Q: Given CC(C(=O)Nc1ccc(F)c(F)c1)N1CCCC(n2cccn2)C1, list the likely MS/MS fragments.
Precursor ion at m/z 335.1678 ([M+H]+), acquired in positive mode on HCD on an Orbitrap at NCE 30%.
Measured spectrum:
Peak: 58.0649 / 29 C3H8N+
Peak: 84.0804 / 169 C5H10N+
Peak: 98.0960 / 30 C6H12N+
Peak: 110.0960 / 896 C7H12N+
Peak: 112.0752 / 110
Peak: 126.0910 / 58 C7H12NO+
Peak: 138.0909 / 122
Peak: 139.0988 / 90
Peak: 176.0703 / 32 C8H8N4O+
Peak: 178.1337 / 142 C10H16N3+
Peak: 237.1204 / 26 C13H15F2N2+
Peak: 267.1305 / 999 C14H17F2N2O+
Peak: 335.1664 / 27
